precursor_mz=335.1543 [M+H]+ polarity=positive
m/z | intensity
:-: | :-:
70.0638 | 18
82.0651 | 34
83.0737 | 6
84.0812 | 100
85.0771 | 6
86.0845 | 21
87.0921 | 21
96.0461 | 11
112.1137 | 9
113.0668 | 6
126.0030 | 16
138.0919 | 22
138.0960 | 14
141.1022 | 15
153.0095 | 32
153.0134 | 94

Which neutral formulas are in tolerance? C9H22N10S2 (0.0 ppm), C16H22N4O2S (+2.0 ppm), C18H23ClN2O2 (+6.6 ppm); 53 CHNOPSFCl formulas within 10 ppm
Q: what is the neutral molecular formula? C16H22N4O2S
Functional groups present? amide; tertiary amine; pyrrolidine; thiophene; pyrimidine
Resolved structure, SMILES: CC1CN(C(=O)CCn2cnc3sccc3c2=O)CC1N(C)C
MS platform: Bruker timsTOF Pro 2
Which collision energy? 60 eV
CCS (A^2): 171.4
